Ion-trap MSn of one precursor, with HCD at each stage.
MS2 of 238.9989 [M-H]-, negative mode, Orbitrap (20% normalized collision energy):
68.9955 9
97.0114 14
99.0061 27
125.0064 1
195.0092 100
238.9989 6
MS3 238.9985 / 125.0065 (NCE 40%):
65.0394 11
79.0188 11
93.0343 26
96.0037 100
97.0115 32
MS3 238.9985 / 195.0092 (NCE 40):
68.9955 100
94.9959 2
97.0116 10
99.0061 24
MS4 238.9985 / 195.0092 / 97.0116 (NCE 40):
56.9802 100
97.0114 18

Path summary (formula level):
C8H6F3O3S-, minus C2HF3O2 gives C6H5OS-
C8H6F3O3S-, minus CO2 gives C7H6F3OS-, minus C2HF3O gives C5H5S-
FORMULA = C8H7F3O3S
SMILES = OC(=O)c1ccc(COCC(F)(F)F)s1
